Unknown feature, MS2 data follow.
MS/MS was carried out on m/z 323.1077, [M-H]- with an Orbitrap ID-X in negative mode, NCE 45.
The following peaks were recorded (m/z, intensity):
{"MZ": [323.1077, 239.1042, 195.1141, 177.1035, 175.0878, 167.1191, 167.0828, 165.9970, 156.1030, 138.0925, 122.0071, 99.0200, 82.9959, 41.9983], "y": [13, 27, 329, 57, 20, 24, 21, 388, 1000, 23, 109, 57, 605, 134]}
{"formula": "C15H20N2O4S", "smiles": "O=C(O)CCC1CCCN(C(=O)CNC(=O)c2cccs2)C1"}
